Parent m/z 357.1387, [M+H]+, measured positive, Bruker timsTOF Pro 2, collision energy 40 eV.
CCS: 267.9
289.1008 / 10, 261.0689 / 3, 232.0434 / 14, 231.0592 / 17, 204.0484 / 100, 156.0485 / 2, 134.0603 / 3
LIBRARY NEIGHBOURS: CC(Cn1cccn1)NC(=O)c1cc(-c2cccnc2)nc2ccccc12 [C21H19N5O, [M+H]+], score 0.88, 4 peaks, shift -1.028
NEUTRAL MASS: 356.1307
FORMULA: C18H20N4O2S
SMILES: COc1ccc(-c2nc(CC(=O)NCCCn3ccnc3)cs2)cc1
